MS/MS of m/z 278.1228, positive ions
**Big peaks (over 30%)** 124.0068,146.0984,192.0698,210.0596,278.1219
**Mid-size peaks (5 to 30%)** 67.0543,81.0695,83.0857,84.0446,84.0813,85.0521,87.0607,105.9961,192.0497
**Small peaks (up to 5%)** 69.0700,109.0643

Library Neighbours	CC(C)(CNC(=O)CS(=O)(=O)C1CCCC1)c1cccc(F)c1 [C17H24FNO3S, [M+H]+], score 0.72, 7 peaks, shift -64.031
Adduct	[M+H]+
Candidate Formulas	C11H19NO7 (-2.3 ppm), C7H15F4N5O2 (-2.4 ppm), C12H20FNO3S (+2.6 ppm), C12H23NO2S2 (-5.4 ppm); 16 CHNOPSFCl formulas within 10 ppm
Formula	C12H20FNO3S
Groups	amide, sulfone
Name	2-(cyclopentanesulfonyl)-N-[(1r,3r)-3-(fluoromethyl)cyclobutyl]acetamide
Smiles	O=C(CS(=O)(=O)C1CCCC1)NC1CC(CF)C1
Instrument	Bruker timsTOF Pro 2
Collision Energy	20/40/60 eV combined
Ccs	164.5
